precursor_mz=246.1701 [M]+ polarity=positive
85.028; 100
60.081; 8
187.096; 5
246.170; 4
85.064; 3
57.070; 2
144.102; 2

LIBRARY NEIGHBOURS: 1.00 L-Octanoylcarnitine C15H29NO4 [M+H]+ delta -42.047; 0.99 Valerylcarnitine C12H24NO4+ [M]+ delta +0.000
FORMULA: C12H24NO4+
FRAGMENTS: 187.096 C9H15O4+, 85.028 C4H5O2+, 60.081 C3H10N+
NP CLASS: Fatty acids > Fatty esters
SMILES: CC(C)CC(=O)OC(CC(=O)O)C[N+](C)(C)C
NAME: isovaleryl-l-carnitine
INSTRUMENT: Orbitrap ID-X
COLLISION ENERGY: NCE 30%
